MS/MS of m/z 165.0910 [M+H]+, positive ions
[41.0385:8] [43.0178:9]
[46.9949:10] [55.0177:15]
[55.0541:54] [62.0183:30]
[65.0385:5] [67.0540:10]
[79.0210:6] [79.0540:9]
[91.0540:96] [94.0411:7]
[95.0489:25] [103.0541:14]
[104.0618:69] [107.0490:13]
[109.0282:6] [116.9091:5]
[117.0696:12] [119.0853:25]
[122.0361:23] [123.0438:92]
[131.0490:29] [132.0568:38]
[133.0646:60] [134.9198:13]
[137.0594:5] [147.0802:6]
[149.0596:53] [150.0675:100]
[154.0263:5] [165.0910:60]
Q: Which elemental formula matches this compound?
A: C10H12O2
Q: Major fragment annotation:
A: 150.0675 C9H10O2+, 149.0596 C9H9O2+, 133.0646 C9H9O+, 132.0568 C9H8O+, 131.0490 C9H7O+, 123.0438 C7H7O2+, 104.0618 C8H8+, 91.0540 C7H7+
Q: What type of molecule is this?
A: Hydrocarbon derivatives > Tropones > Tropolones
Q: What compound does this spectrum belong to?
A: hinokitiol
Q: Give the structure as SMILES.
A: CC(C)c1cccc(O)c(=O)c1
Q: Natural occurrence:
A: Thujopsis dolabrata, Thuja plicata and 6 more
Q: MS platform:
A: Orbitrap ID-X
Q: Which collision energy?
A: 45% (normalized)
